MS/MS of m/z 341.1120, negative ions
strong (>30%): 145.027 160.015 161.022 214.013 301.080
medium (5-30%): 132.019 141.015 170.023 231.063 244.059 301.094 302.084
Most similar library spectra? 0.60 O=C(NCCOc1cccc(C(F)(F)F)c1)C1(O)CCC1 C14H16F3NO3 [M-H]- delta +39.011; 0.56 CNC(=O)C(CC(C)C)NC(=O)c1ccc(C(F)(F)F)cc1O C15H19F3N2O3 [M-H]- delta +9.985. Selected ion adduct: [M-H]-. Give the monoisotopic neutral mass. 342.1191. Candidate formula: C16H17F3N2O3. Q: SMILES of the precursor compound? C=CCOc1ccc(C(F)(F)F)cc1C(=O)NC1CCC(=O)NC1. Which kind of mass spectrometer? Bruker timsTOF Pro 2. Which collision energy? 40 eV. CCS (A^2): 177.6.
